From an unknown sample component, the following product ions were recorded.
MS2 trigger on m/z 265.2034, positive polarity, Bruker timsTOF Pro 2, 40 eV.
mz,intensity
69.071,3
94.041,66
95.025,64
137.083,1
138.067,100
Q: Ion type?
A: [M+H]+
Q: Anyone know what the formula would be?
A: C14H24N4O
Q: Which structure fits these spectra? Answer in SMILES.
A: CCCC(NCCNC(=O)c1ccn[nH]1)C1CCC1
Q: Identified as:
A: N-{2-[(1-cyclobutylbutyl)amino]ethyl}-1H-pyrazole-5-carboxamide
